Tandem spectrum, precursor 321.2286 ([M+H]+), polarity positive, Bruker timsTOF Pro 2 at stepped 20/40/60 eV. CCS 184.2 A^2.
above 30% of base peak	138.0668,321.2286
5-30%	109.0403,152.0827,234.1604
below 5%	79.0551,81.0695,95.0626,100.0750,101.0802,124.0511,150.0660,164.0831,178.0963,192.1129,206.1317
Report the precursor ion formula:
C17H29N4O2+
Which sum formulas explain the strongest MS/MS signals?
234.1604 C13H20N3O+, 192.1129 C10H14N3O+, 178.0963 C9H12N3O+, 164.0831 C8H10N3O+, 152.0827 C7H10N3O+, 138.0668 C6H8N3O+, 109.0403 C5H5N2O+, 81.0695 C6H9+
Which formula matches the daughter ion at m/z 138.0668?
C6H8N3O+
Which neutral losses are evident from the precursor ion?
C4H9NO (morpholine) to 234.1604
Which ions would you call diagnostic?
100.0750 = methylene-morpholinium
Formula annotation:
C17H28N4O2
Structure, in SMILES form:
COc1ccnc(N2CCC(CCCN3CCOCC3)CC2)n1
